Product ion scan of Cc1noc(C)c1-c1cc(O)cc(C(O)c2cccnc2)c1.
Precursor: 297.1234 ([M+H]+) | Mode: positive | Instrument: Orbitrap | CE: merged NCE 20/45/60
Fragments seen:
strong (>30%): 80.0494 [C5H6N+] 297.1237 [C17H17N2O3+]
medium (5-30%): 108.0443 [C6H6NO+] 148.0756 [C9H10NO+] 167.0731 [C12H9N+] 210.0915 228.1022 256.0968
weak (<5%): 121.0647 190.0862 [C11H12NO2+] 237.1024 [C15H13N2O+] 267.0766 [C15H11N2O3+]
